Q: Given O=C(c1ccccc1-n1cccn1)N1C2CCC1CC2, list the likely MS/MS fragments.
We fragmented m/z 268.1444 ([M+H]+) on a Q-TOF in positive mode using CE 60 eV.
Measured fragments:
m/z (Th): 89.0401,116.0493,142.0517
I(rel): 100,79,29
assignment: C7H5+,-,C9H6N2+
Collision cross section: 147.4
